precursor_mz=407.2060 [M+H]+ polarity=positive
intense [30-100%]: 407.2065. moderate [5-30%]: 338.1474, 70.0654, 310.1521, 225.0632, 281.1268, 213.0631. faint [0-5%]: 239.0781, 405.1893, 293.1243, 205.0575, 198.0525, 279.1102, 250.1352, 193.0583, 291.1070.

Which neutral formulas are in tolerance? C20H32F2O4S (-0.5 ppm), C21H25F3N4O (+1.7 ppm), C11H26F4N10S (-2.8 ppm); 99 CHNOPSFCl formulas within 10 ppm. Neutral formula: C21H25F3N4O. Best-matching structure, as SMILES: O=C(NCC1CCCN(c2cc(C(F)(F)F)nc3ccccc23)C1)C1CCCN1. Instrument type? Bruker timsTOF Pro 2. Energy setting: 20/40/60 eV combined. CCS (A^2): 188.3.
